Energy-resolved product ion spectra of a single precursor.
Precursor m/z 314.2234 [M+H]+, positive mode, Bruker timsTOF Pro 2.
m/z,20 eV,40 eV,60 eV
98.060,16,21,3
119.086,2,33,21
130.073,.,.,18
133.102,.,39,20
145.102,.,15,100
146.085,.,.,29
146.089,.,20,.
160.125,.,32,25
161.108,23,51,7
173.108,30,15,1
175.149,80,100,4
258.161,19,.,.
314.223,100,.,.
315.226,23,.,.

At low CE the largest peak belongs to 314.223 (C19H28N3O+); by high CE, 145.102 (C11H13+) is largest.
{"formula": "C19H27N3O", "smiles": "Cc1cc(C(C)(C)C)cc(C)c1Cc1noc(C2CCNC2)n1"}
